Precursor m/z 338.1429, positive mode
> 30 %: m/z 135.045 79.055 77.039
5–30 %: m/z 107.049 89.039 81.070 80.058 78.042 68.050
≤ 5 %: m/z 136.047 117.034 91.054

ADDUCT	[M+H]+
CANDIDATE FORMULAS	C14H24FNO5S (-0.9 ppm), C17H23NO4S (+2.5 ppm), C12H21ClF5N3 (+3.6 ppm), C13H25FN3O2PS (-9.8 ppm); 50 CHNOPSFCl formulas within 10 ppm
FORMULA	C17H23NO4S
PRECURSOR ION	C17H24NO4S+
FRAGMENTS	135.045 C8H7O2+; 79.055 C6H7+; 77.039 C6H5+
SMILES	Cc1ccc(S(=O)(=O)NCC2CC=CC2)cc1C(=O)OC(C)C
NAME	propan-2-yl 5-{[(cyclopent-3-en-1-yl)methyl]sulfamoyl}-2-methylbenzoate
INSTRUMENT	Bruker timsTOF Pro 2
COLLISION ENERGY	60 eV
CCS	180.8
